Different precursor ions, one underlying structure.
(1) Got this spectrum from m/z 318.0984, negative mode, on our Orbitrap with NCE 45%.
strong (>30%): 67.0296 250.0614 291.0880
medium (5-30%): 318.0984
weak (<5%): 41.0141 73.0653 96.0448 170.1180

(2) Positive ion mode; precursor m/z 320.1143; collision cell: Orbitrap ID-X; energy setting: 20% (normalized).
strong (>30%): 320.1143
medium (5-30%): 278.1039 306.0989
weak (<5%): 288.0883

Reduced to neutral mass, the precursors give 319.1057 from 318.0984 as [M-H]-; 319.1070 from 320.1143 as [M+H]+.
What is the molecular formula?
C17H13N5O2
Assign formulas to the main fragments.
from the [M+H]+ precursor, 306.0989 C16H12N5O2+, 278.1039 C15H12N5O+
SMILES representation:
COC(=O)c1cc2c([nH]c3ccccc32)c(-c2ccnc(N)n2)n1
